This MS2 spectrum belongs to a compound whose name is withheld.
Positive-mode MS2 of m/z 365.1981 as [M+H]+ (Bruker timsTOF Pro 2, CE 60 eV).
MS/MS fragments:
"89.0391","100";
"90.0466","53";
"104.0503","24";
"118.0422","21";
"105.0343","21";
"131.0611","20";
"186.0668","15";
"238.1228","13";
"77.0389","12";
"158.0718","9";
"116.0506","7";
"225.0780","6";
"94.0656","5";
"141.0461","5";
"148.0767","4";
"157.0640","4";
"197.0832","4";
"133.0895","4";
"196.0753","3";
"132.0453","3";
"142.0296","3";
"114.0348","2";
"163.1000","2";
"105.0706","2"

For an [M+H]+ ion, the uncharged species has mass 365.1981 - 1.0073 = 364.1908 Da.
The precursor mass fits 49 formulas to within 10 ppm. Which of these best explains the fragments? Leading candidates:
C18H25FN4O3 -0.7 ppm, 92%
C21H24N4O2 +2.5 ppm, 100%
C16H25ClN8 +4.8 ppm, 92%
C14H21FN10O +6.7 ppm, 100%
C18H28N4O2S -6.8 ppm, 92%
Rather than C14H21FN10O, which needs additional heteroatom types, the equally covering C21H24N4O2 is selected (+2.5 ppm, RDBE 12).
Fragments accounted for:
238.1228 C16H16NO+, loss of C5H9N3O
186.0668 C10H8N3O+, loss of C11H17NO
158.0718 C9H8N3+, loss of C12H17NO2
116.0506 C8H6N+, loss of C13H19N3O2
105.0343 C7H5O+, loss of C14H20N4O; benzoyl
104.0503 C7H6N+, loss of C14H19N3O2
90.0466 C7H6+, loss of C14H19N4O2
89.0391 C7H5+, loss of C14H20N4O2
77.0389 C6H5+, loss of C15H20N4O2; phenyl
Which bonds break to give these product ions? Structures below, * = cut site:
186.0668 *C(=O)c1ccc(Cn2cncn2)cc1
158.0718 *c1ccc(Cn2cncn2)cc1
90.0466 *Cc1ccc(*)cc1
89.0391 *Cc1ccc(*)cc1
Confirmed: COc1ccc(C(C)(C)C)cc1NC(=O)c1ccc(Cn2cncn2)cc1 (C21H24N4O2).
